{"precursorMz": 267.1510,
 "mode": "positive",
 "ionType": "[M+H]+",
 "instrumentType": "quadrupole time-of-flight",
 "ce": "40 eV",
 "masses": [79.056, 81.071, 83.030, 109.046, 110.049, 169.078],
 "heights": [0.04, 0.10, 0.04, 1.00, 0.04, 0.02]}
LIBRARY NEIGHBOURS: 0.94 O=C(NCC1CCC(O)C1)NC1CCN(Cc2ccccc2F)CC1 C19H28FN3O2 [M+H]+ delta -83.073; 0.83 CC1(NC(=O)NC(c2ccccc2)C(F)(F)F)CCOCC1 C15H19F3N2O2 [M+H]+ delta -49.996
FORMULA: C14H19FN2O2
SMILES: C(NC(=O)NC1CCC(O)CC1)c1cccc(F)c1
